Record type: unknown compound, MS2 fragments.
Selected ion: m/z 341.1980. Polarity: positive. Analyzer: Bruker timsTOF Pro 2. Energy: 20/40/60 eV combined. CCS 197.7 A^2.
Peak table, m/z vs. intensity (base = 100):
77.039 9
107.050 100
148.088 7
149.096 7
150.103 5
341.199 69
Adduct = [M+H]+
Diagnostic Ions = 107.050 = hydroxybenzyl, 77.039 = phenyl
Formula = C19H24N4O2
Name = N-{[4-(propan-2-yloxy)phenyl]methyl}-2-(pyrrolidin-1-yl)pyrimidine-4-carboxamide
Smiles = CC(C)Oc1ccc(CNC(=O)c2ccnc(N3CCCC3)n2)cc1
